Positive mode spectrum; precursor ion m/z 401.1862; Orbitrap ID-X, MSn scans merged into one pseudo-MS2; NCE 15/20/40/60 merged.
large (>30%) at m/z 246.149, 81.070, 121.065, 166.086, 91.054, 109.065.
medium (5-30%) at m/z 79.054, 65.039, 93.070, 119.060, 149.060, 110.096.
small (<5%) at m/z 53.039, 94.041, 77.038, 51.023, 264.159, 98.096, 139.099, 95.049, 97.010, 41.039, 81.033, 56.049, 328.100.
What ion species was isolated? [M+H]+
Formula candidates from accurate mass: C10H25F5N8OS (-0.7 ppm), C12H23F3N8O4 (-1.3 ppm), C17H34ClO6P (+1.9 ppm), C22H25FN2O4 (-2.3 ppm), C12H29ClN8O3S (+4.3 ppm); 55 CHNOPSFCl formulas within 5 ppm
State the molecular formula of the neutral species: C22H25FN2O4
Exercise: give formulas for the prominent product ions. 246.149 C15H20NO2+; 121.065 C8H9O+; 81.070 C6H9+
Assigned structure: Cc1cccc(OCC(=O)NC2CCCC(OC(=O)Nc3ccc(F)cc3)C2)c1
